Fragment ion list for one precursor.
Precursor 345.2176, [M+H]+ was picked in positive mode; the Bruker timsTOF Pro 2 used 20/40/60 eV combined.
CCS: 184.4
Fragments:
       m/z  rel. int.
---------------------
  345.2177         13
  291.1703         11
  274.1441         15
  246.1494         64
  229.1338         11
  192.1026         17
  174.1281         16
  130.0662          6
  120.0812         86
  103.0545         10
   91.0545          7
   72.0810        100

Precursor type [M+H]+; M(neutral) = 345.2176 - 1.0073 = 344.2103 Da.
Within 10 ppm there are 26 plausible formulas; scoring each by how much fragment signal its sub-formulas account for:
C20H28N2O3 +1.0 ppm, 98%
C13H28N8OS -1.0 ppm, 95%
C14H29N6O2P +4.0 ppm, 95%
C13H25FN8O2 +5.4 ppm, 96%
best_formula=C20H28N2O3 ppm_error=+1.0 rdbe=8
Identify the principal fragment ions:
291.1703 C16H23N2O3+, loss of C4H6
274.1441 C16H20NO3+, loss of pyrrolidine (C4H9N)
246.1494 C15H20NO2+, loss of C5H9NO
229.1338 C14H17N2O+, loss of C6H12O2
192.1026 C11H14NO2+, loss of C9H15NO
174.1281 C12H16N+, loss of C8H13NO3
120.0812 C8H10N+, loss of C12H19NO3; phenylalanine immonium
103.0545 C8H7+, loss of C12H22N2O3
72.0810 C4H10N+, loss of C16H19NO3
Compound: CC(OCC1CC1)C(=O)NC(Cc1ccccc1)C(=O)N1CCCC1; Formula: C20H28N2O3
